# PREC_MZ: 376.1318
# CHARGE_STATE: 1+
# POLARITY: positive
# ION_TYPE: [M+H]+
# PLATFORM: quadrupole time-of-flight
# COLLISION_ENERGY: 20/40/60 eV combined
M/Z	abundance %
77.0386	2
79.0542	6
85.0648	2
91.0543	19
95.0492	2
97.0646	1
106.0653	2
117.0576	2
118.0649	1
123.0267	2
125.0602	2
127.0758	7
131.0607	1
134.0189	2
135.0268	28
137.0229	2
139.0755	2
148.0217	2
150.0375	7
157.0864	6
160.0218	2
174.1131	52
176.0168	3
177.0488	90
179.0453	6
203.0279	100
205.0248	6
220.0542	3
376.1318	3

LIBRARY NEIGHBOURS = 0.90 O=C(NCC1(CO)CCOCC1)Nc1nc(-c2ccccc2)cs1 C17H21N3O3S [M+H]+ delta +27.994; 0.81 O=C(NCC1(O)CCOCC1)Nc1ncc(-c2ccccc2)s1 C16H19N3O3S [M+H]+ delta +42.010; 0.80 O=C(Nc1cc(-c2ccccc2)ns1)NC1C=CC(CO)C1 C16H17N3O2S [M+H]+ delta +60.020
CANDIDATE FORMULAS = C18H21N3O4S (-2.0 ppm), C11H21N9O2S2 (-3.8 ppm), C14H21N3O9 (-8.7 ppm); 105 CHNOPSFCl formulas within 10 ppm
FORMULA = C18H21N3O4S
PRECURSOR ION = C18H22N3O4S+
GROUPS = ester, methoxy, urea, benzene ring, thiazole
SMILES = COC(=O)CC1(NC(=O)Nc2ncc(-c3ccccc3)s2)CCOCC1
